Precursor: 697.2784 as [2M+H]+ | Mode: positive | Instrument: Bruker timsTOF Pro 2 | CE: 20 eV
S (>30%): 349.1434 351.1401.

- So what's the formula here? C17H21ClN4O2
